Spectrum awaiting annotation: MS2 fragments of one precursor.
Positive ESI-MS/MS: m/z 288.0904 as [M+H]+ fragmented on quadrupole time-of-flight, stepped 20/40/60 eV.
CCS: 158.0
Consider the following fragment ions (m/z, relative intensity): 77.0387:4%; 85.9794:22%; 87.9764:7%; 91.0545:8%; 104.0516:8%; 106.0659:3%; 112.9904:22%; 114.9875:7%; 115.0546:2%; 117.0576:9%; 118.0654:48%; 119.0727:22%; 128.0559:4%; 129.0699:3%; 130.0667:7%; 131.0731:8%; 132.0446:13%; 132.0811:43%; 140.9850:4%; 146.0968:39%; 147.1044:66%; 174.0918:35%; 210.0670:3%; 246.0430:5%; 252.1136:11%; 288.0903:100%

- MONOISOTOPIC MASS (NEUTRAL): 287.0825
- State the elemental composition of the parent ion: C15H15ClN3O+
- Molecular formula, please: C15H14ClN3O
- Structural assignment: O=C(c1ncncc1Cl)N1CCCCc2ccccc21
